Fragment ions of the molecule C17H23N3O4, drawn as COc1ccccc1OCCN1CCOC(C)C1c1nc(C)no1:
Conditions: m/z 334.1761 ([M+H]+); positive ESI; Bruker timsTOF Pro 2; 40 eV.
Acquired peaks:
-----
84.0451,5
84.0817,5
95.0499,7
98.0609,28
98.0972,4
99.0686,49
112.0765,7
121.0658,5
123.0454,6
126.0921,100
151.0759,11
250.1446,78
-----
